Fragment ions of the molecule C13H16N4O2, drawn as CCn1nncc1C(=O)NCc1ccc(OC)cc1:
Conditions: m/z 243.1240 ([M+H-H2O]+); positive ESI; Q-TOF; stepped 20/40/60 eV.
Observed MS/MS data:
- big peaks, over 30%: 94.041; 243.125; 122.035; 225.114
- mid-size peaks, 5 to 30%: 77.039
- small peaks, up to 5%: 79.055; 103.055; 210.090; 105.070; 112.051; 67.030
